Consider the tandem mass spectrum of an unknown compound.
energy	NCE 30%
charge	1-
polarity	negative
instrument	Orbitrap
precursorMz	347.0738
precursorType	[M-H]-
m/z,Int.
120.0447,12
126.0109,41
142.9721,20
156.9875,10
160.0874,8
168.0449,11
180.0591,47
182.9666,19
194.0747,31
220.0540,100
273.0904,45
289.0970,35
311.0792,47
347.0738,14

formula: C16H17ClN4OS
smiles: N(C(=O)CSc1ccc(N2CCCC2)nn1)c1ccc(Cl)cc1
name: N~1~-(4-CHLOROPHENYL)-2-{[6-(1-PYRROLIDINYL)-3-PYRIDAZINYL]SULFANYL}ACETAMIDE
